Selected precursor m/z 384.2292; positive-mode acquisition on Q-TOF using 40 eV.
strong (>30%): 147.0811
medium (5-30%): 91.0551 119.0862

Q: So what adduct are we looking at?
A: [M+H]+
Q: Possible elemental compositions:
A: C21H34ClNO3 (-2.1 ppm), C22H29N3O3 (+2.7 ppm), C17H27F2N7O (-6.8 ppm), C27H29NO (-7.8 ppm), C20H28F3N3O (+9.1 ppm); 46 CHNOPSFCl formulas within 10 ppm
Q: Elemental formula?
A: C22H29N3O3
Q: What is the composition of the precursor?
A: C22H30N3O3+
Q: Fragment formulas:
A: 147.0811 C10H11O+, 119.0862 C9H11+, 91.0551 C7H7+
Q: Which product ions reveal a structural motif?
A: 91.0551 = benzyl/tropylium
Q: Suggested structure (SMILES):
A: CCCc1ccc(C(=O)NC2(c3nc(C4CCCC4)no3)CCOCC2)cc1
